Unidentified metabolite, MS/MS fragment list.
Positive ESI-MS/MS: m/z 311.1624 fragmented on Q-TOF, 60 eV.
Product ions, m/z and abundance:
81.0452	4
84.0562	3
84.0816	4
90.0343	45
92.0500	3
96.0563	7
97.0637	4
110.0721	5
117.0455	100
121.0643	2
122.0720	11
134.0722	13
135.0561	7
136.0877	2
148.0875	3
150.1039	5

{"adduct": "[M+H]+", "formula": "C16H18N6O", "smiles": "Cc1nc(C2CCCCN2C(=O)c2ccc(C#N)c(C)n2)n[nH]1"}
